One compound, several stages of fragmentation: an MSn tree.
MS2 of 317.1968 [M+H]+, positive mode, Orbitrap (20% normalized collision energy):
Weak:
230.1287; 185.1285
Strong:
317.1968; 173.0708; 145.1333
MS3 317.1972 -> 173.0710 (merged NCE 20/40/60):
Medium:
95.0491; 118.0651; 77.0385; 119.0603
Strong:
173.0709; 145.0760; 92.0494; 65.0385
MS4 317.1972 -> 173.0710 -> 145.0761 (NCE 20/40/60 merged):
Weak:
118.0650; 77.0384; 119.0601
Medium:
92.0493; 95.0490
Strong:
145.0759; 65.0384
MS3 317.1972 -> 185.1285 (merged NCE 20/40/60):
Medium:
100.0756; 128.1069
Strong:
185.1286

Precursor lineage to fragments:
C17H25N4O2+ -(C7H16N2O)-> C10H9N2O+ -(CO)-> C9H9N2+
C17H25N4O2+ -(C8H8N2)-> C9H17N2O2+
Q: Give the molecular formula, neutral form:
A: C17H24N4O2
Q: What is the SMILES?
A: C(C(=O)NCCCN1CCOCC1)n1c(C)nc2ccccc21
